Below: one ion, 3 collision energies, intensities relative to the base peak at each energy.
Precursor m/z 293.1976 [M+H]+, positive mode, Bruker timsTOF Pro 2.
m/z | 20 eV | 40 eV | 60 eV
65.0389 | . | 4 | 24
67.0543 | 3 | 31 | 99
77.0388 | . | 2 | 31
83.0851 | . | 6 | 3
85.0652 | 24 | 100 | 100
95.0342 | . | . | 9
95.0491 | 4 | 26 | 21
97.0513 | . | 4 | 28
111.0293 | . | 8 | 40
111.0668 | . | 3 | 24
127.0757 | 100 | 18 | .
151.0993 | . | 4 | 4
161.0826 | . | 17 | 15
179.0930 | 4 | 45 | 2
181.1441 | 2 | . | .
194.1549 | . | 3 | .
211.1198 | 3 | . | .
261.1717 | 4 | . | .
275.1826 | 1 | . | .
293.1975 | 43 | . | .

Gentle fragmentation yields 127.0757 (C7H11O2+) as the main ion, while stronger fragmentation makes 85.0652 (C5H9O+) the main ion.
Question: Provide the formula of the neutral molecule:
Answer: C15H24N4O2
Question: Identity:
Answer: N-(1-cyclohexyl-1H-1,2,4-triazol-3-yl)-1-(2-methoxyethyl)cyclopropane-1-carboxamide
Question: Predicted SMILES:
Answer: COCCC1(C(=O)Nc2ncn(C3CCCCC3)n2)CC1
